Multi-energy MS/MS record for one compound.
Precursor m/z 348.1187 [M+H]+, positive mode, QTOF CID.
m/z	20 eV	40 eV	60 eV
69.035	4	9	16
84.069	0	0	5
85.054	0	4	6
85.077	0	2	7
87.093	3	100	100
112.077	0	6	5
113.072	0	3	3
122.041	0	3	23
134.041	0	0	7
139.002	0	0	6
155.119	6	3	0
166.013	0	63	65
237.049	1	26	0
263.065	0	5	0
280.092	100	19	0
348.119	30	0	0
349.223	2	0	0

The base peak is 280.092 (C13H15FN3OS+) when the collision energy is low and 87.093 (C4H11N2+) when it is high.
formula	C17H18FN3O2S
smiles	N#Cc1ccc(SCC(=O)N2CCN(C(=O)C3CC3)CC2)c(F)c1
name	4-{[2-(4-cyclopropanecarbonylpiperazin-1-yl)-2-oxoethyl]sulfanyl}-3-fluorobenzonitrile
